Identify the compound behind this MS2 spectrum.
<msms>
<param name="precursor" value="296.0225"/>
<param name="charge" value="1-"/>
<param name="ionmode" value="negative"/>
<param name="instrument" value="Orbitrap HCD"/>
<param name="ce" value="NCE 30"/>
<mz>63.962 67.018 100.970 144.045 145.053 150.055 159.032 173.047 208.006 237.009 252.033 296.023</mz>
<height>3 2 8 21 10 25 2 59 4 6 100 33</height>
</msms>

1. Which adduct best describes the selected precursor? [M-H]-
2. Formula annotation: C12H11NO6S
3. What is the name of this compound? 2-(furan-3-sulfonamido)-4-methoxybenzoic acid
4. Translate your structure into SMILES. COc1ccc(C(=O)O)c(NS(=O)(=O)c2ccoc2)c1
